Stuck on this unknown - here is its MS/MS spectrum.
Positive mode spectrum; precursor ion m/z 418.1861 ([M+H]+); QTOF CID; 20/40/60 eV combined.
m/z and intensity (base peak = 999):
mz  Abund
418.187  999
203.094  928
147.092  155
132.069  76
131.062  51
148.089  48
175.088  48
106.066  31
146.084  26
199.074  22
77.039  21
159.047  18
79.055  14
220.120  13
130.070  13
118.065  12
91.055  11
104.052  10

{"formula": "C21H22F3N5O", "groups": "amide; benzene ring; pyrazole; trifluoromethyl", "smiles": "Cc1nn(C)c(C)c1-c1cc(C(=O)NC2CC(c3ccc(C(F)(F)F)cc3)C2)[nH]n1"}
